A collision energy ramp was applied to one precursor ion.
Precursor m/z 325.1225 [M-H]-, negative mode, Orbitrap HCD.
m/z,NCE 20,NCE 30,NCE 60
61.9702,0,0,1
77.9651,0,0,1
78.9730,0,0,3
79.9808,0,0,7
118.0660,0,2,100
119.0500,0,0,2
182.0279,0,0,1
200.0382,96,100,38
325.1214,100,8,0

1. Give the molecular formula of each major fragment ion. 200.0382 C8H10NO3S-
2. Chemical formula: C15H22N2O4S
3. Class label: Benzenoids > Benzene and substituted derivatives > Benzenesulfonamides
4. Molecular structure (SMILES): CC(O)c1ccc(S(=O)(=O)NC(=O)NC2CCCCC2)cc1
5. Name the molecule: Hydroxyhexamide
